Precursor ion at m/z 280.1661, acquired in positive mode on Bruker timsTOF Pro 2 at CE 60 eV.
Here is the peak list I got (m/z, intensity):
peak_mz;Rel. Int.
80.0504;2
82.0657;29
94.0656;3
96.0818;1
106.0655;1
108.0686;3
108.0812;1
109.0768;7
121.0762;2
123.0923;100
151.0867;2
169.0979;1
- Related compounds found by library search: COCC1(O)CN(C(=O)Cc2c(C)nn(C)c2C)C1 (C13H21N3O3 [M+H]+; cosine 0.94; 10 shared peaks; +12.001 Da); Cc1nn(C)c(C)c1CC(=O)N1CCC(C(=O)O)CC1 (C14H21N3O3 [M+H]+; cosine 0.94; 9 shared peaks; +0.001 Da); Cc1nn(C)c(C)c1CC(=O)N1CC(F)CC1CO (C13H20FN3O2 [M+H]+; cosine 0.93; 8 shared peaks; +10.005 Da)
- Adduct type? [M+H]+
- Neutral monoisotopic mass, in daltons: 279.1583
- Candidate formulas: C14H21N3O3 (+1.9 ppm), C9H22ClN7O (+5.0 ppm), C14H24ClF2N (+8.2 ppm); 10 CHNOPSFCl formulas within 10 ppm
- Formula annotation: C14H21N3O3
- MS2 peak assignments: 123.0923 C7H11N2+; 109.0768 C6H9N2+; 82.0657 C5H8N+
- Translate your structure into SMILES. Cc1nn(C)c(C)c1CC(=O)N(CC(=O)O)CC1CC1
